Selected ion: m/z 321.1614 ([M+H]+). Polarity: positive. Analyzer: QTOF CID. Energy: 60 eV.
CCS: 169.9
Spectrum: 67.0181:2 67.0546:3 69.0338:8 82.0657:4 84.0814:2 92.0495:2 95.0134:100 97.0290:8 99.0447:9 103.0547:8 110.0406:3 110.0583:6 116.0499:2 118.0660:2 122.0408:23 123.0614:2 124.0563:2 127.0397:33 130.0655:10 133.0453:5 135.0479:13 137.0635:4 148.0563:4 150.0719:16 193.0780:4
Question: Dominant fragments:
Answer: 150.0719 C9H9FN+, 127.0397 C6H7O3+, 122.0408 C7H5FN+
Question: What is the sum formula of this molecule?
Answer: C17H21FN2O3
Question: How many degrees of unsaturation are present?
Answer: 8
Question: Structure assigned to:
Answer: methyl 1-{4-[(2-fluorophenyl)amino]piperidine-1-carbonyl}cyclopropane-1-carboxylate
Question: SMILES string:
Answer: COC(=O)C1(C(=O)N2CCC(Nc3ccccc3F)CC2)CC1
